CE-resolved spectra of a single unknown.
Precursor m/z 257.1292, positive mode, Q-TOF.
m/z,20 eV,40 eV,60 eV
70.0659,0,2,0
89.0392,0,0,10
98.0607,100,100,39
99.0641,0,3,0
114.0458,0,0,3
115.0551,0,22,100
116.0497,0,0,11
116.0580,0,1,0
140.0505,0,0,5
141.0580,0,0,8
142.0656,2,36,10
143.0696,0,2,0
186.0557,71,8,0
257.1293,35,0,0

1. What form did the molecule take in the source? [M+H]+
2. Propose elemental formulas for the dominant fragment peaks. 186.0557 C11H8NO2+; 142.0656 C10H8N+; 116.0497 C8H6N+; 98.0607 C5H8NO+
3. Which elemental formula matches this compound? C15H16N2O2
4. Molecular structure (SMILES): Cc1ccc2cccc(OC(=O)N3CCCC3)c2n1
